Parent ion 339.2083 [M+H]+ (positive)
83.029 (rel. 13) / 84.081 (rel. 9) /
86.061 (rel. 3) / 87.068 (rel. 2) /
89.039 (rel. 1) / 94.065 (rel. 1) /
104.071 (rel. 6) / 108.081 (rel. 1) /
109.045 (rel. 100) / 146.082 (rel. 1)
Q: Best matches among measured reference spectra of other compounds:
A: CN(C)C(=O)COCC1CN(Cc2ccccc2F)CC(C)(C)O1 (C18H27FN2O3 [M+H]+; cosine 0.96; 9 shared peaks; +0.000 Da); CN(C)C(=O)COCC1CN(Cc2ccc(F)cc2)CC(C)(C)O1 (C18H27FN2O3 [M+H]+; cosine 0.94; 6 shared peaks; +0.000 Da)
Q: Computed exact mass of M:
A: 338.2006
Q: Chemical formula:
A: C18H27FN2O3
Q: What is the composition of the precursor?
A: C18H28FN2O3+
Q: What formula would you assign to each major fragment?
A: 109.045 C7H6F+, 104.071 C4H10NO2+, 84.081 C5H10N+
Q: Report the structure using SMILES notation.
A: CN(C)C(=O)COCC1CN(Cc2cccc(F)c2)CC(C)(C)O1
Q: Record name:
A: 2-({4-[(3-fluorophenyl)methyl]-6,6-dimethylmorpholin-2-yl}methoxy)-N,N-dimethylacetamide
Q: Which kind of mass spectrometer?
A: Bruker timsTOF Pro 2
Q: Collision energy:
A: 60 eV
Q: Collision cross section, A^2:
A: 180.5
